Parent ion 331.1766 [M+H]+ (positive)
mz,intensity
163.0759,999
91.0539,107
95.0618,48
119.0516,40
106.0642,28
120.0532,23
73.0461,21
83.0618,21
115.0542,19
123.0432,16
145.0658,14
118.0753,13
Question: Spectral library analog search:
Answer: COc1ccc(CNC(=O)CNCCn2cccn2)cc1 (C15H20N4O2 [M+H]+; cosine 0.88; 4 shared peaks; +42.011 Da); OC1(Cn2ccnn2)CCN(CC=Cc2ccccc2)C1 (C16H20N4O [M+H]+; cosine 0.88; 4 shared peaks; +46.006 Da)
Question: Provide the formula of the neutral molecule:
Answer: C17H22N4O3
Question: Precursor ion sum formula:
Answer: C17H23N4O3+
Question: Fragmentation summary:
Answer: 163.0759 C10H11O2+; 95.0618 C5H7N2+; 91.0539 C7H7+
Question: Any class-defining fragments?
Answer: 91.0539 = benzyl/tropylium
Question: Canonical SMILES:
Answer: CC(NC(=O)N(C)Cc1cnn(C)c1)c1ccc2c(c1)OCCO2
Question: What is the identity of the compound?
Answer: 1-[1-(2,3-dihydro-1,4-benzodioxin-6-yl)ethyl]-3-methyl-3-[(1-methyl-1H-pyrazol-4-yl)methyl]urea
Question: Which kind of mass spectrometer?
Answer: Bruker timsTOF Pro 2
Question: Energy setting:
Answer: 40 eV
Question: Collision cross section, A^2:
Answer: 178.3
